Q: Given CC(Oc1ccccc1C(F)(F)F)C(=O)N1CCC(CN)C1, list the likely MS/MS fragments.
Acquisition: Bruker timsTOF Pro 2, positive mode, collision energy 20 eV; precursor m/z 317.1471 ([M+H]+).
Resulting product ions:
mz_values: [84.0808,108.0812,156.1263,229.1343,257.1293,269.1463,277.1355,297.1419,317.1486]
intensity_values: [5,4,3,18,100,3,15,54,40]
